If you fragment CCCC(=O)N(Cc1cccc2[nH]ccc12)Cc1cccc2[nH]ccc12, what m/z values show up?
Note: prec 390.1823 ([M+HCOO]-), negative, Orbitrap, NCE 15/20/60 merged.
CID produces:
strong (>30%): 44.9976 86.0604 215.1178 344.1749
medium (5-30%): 41.9980 116.0498
weak (<5%): 143.0605
